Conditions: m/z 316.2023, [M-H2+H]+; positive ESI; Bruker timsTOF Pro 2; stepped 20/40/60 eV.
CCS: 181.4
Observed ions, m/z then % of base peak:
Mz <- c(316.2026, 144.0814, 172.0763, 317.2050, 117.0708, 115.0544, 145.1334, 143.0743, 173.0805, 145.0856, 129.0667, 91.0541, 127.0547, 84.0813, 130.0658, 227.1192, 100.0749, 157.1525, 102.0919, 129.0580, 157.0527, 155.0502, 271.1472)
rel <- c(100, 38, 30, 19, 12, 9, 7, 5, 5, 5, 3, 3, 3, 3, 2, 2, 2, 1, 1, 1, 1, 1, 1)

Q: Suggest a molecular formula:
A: C18H27N3O2
Q: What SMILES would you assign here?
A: C1COC(CN(C)C)CN1C(=O)Cc1cccc2c1CCNC2
